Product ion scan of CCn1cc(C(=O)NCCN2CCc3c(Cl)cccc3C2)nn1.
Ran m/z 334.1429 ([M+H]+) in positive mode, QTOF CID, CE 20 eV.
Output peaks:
334.143 100 C16H21ClN5O+
167.093 79 C7H11N4O+
194.073 22 C11H13ClN+
111.056 10 C5H7N2O+
CCS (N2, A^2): 182.1
